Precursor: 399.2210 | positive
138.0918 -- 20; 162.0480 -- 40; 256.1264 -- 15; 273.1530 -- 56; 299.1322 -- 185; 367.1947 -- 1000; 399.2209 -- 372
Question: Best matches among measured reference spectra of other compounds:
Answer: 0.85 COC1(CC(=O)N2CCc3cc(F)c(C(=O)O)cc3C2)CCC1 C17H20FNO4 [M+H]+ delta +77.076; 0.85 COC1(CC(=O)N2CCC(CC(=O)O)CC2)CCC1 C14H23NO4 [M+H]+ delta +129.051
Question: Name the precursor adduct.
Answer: [M+H]+
Question: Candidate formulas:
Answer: C16H29F3N4O4 (-0.9 ppm), C19H28F2N4O3 (+1.9 ppm), C15H27FN10S (+3.1 ppm), C19H28F6N2 (-4.9 ppm), C17H36FN2O3PS (-7.8 ppm); 71 CHNOPSFCl formulas within 10 ppm
Question: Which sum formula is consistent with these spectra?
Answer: C19H28F2N4O3
Question: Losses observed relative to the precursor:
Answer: CH4O (methanol) to 367.1947
Question: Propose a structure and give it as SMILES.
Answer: CCC1CN(C(=O)CC2(OC)CCC2)CCC1NC(=O)c1cc(C(F)F)[nH]n1
Question: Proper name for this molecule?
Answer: 5-(difluoromethyl)-N-{3-ethyl-1-[2-(1-methoxycyclobutyl)acetyl]piperidin-4-yl}-1H-pyrazole-3-carboxamide
Question: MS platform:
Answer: Bruker timsTOF Pro 2
Question: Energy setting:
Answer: 20 eV
Question: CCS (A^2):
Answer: 198.0
